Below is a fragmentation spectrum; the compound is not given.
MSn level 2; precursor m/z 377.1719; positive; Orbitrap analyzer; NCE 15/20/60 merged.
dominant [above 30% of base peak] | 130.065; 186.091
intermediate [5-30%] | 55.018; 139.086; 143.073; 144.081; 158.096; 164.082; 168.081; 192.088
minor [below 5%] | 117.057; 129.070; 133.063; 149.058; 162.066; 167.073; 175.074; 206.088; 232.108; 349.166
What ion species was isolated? [M+H]+. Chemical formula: C20H20N6O2. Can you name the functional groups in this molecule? amide; methoxy; benzene ring; indole. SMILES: COc1ccc(NC(=O)CCCc2c[nH]c3ccccc23)cc1-n1cnnn1.
